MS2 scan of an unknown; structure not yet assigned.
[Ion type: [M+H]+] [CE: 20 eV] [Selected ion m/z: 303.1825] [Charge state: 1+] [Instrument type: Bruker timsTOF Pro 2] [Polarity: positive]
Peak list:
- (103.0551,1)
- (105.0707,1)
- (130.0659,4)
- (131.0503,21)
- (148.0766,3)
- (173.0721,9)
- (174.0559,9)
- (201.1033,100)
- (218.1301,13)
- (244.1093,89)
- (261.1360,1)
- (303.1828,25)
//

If [M+H]+ is correct, the neutral compound is 303.1825 - 1.0073 = 302.1752 Da.
Candidates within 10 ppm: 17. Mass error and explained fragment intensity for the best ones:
C8H24ClFN8O +2.2 ppm, 83%
C16H22N4O2 +3.1 ppm, 92%
C11H23ClN8 +6.0 ppm, 59%
Fragment-based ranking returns C16H22N4O2; error = +3.1 ppm, RDBE = 8.
Which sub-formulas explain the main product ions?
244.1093 C13H14N3O2+, loss of C3H9N
218.1301 C12H16N3O+, loss of C4H7NO
201.1033 C12H13N2O+, loss of C4H10N2O
173.0721 C10H9N2O+, loss of C6H14N2O
131.0503 C9H7O+, loss of C7H16N4O
Q: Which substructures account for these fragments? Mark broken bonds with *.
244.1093 *C(=O)NCCc1ccc(-c2nc(CC)no2)cc1
218.1301 *NCCc1ccc(-c2nc(CC)no2)cc1
201.1033 *CCc1ccc(-c2nc(CC)no2)cc1
173.0721 *c1ccc(-c2nc(CC)no2)cc1
Taken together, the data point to 1-{2-[4-(3-ethyl-1,2,4-oxadiazol-5-yl)phenyl]ethyl}-3-(propan-2-yl)urea (C16H22N4O2; CCc1noc(-c2ccc(CCNC(=O)NC(C)C)cc2)n1).
